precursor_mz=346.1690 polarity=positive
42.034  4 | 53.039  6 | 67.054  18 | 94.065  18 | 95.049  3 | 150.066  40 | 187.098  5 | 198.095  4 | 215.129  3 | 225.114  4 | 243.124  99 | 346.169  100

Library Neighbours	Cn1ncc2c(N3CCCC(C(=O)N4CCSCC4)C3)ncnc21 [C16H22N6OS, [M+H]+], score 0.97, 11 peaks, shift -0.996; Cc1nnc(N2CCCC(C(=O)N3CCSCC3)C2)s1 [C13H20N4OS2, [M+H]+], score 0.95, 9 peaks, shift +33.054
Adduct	[M+H]+
Candidate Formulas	C17H23N5OS (-1.8 ppm), C17H29ClNO2P (-2.1 ppm), C18H24N3O2P (+3.2 ppm), C13H26ClF2N3O3 (-3.9 ppm), C11H28ClN5O3S (+4.6 ppm); 21 CHNOPSFCl formulas within 5 ppm
Formula	C17H23N5OS
Precursor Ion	C17H24N5OS+
Fragments	243.124 C13H15N4O+, 225.114 C13H13N4+, 198.095 C10H16NOS+, 187.098 C10H11N4+, 94.065 C6H8N+, 67.054 C5H7+, 53.039 C4H5+, 42.034 C2H4N+
Smiles	Cn1c(N2CCCC(C(=O)N3CCSCC3)C2)nc2cccnc21
Instrument	Orbitrap ID-X
Collision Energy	merged NCE 20/45/60
